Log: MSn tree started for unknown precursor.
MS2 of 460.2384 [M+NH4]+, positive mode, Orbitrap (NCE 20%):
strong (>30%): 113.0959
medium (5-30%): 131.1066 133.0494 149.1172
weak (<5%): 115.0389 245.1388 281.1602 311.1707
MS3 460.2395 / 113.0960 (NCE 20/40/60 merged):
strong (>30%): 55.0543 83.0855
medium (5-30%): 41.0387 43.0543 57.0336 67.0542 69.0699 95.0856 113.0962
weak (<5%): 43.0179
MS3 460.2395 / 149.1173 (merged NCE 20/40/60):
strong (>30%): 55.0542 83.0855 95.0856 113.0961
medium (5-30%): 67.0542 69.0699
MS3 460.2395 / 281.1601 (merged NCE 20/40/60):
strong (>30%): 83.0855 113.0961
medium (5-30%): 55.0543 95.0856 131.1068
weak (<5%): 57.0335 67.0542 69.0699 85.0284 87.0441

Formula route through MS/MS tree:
C18H38NO12+, minus C11H25NO11 gives C7H13O+
C18H38NO12+, minus C11H21NO9 gives C7H17O3+
C18H38NO12+, minus C6H13NO5 gives C12H25O7+
1. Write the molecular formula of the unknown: C18H34O12
2. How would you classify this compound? Fatty Acyls / Fatty acyl glycosides
3. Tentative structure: CC(C)C(O)(CO)CCOC1OC(COC2OCC(O)(CO)C2O)C(O)C(O)C1O
